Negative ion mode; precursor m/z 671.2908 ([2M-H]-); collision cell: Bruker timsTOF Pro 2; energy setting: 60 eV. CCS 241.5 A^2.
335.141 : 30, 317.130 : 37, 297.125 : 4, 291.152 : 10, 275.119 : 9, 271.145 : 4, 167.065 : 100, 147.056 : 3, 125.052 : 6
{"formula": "C17H21FN2O4", "smiles": "c1(NC(C)=O)cc(NC(=O)CC2(C(=O)O)CCCCC2)ccc1F"}
